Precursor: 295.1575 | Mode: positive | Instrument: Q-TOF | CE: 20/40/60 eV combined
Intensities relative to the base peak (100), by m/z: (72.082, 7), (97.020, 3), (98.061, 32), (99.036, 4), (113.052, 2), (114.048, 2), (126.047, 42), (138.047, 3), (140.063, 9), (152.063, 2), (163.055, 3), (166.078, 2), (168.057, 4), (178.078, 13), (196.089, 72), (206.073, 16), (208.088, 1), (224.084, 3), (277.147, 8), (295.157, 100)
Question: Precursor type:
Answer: [M+H]+
Question: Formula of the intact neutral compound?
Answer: C14H19FN4O2
Question: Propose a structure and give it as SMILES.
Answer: O=C(N1CCCC1)C1(O)CCCN(c2ncc(F)cn2)C1
